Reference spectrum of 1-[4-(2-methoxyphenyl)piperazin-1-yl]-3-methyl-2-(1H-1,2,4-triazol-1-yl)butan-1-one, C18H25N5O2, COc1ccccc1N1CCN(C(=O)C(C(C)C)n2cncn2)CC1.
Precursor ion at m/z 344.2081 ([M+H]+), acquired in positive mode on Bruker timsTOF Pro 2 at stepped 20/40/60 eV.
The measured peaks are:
1) 106.065 3% <C7H8N+>
2) 118.066 4% <C8H8N+>
3) 120.045 15% <C7H6NO+>
4) 124.088 3% <C6H10N3+>
5) 134.061 14% <C8H8NO+>
6) 136.076 6% <C8H10NO+>
7) 148.075 6% <C9H10NO+>
8) 149.084 6% <C7H9N4+>
9) 150.092 20% <C9H12NO+>
10) 152.107 5% <C9H14NO+>
11) 163.088 3% <C9H11N2O+>
12) 177.103 5% <C10H13N2O+>
13) 190.111 12% <C9H12N5+>
14) 191.118 12% <C11H15N2O+>
15) 193.134 20% <C11H17N2O+>
16) 219.113 38% <C12H15N2O2+>
17) 221.140 6% <C11H17N4O+>
18) 232.133 5% <C14H18NO2+>
19) 275.175 24% <C16H23N2O2+>
20) 344.209 100% <C18H26N5O2+>
CCS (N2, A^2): 181.6
